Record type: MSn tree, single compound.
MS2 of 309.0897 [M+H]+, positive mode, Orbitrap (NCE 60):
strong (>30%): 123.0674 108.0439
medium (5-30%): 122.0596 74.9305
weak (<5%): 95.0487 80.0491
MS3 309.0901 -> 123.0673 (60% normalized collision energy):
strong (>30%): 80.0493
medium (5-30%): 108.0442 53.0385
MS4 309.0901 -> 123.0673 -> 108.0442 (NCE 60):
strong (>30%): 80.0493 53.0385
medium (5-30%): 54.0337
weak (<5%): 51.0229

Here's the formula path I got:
C14H17N2O4S+ -(C7H8NO3S)-> C7H9NO+ -(CH3)-> C6H6NO+
Q: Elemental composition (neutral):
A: C14H16N2O4S
Q: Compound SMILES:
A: COc1ccc(NS(=O)(=O)c2cc(N)ccc2OC)cc1
